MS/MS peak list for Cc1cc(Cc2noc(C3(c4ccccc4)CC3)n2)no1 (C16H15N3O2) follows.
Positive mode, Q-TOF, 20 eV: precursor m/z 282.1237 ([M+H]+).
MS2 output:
strong (over 30%): m/z 117.070
medium (5 to 30%): m/z 236.119 254.129 145.065 136.087 282.124 115.055
weak (up to 5%): m/z 110.072 226.135 136.051
CCS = 163.2
